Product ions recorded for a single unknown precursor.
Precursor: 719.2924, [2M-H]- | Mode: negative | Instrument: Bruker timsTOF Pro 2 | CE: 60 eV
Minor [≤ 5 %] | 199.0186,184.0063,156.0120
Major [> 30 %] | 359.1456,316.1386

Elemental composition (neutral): C19H24N2O3S. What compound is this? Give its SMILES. CC(C)C(CNS(=O)(=O)c1cccc(C(N)=O)c1)Cc1ccccc1. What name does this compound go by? 3-[(2-benzyl-3-methylbutyl)sulfamoyl]benzamide.
